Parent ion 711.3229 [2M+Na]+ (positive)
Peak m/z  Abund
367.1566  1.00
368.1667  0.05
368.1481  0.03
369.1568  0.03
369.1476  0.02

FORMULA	C18H24N4OS
FRAGMENTS	367.1566 C18H24N4NaOS+
RDBE	9
INSTRUMENT	Bruker timsTOF Pro 2
COLLISION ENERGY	40 eV
CCS	246.9
